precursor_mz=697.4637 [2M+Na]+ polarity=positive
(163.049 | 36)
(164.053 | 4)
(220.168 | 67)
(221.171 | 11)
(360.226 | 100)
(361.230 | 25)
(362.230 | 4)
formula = C18H31N3O3
precursor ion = C36H62N6NaO6+
groups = lactam, urea
name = 3-(1-methyl-2-oxopyrrolidin-3-yl)-1-(4-methylcyclohexyl)-1-[(oxolan-2-yl)methyl]urea
smiles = CC1CCC(N(CC2CCCO2)C(=O)NC2CCN(C)C2=O)CC1
instrument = Bruker timsTOF Pro 2
collision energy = 60 eV
ccs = 267.5
